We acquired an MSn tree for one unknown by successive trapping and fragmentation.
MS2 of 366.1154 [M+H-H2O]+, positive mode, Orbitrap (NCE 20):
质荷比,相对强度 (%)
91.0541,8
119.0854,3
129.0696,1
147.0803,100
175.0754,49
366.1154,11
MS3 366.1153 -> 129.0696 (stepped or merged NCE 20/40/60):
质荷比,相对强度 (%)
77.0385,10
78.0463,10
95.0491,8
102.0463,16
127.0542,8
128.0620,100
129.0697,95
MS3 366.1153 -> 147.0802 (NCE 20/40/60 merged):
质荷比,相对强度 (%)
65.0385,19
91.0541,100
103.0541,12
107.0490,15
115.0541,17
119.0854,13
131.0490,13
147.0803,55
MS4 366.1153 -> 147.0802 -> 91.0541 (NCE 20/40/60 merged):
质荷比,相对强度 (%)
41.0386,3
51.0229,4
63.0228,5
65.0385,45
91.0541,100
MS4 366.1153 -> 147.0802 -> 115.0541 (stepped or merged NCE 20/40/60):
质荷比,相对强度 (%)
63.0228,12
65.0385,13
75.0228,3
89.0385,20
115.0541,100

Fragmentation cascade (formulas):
C21H20NO3S+ -(C11H11NO3S)-> C10H9+
C21H20NO3S+ -(C11H9NO2S)-> C10H11O+ -(C3H4O)-> C7H7+
C21H20NO3S+ -(C11H9NO2S)-> C10H11O+ -(CH4O)-> C9H7+
Q: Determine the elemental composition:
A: C21H21NO4S
Q: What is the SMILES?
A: COc1ccccc1C1(C(=O)NCC(O)(c2ccoc2)c2cccs2)CC1
